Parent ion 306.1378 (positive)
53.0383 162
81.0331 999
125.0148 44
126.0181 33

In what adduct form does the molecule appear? [M+H]+
Elemental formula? C14H19N5OS
Annotate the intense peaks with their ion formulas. 81.0331 C5H5O+, 53.0383 C4H5+
Top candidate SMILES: Nc1nc(CSCc2ccco2)nc(N2CCCCC2)n1
Which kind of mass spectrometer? Orbitrap ID-X
Energy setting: 60% (normalized)
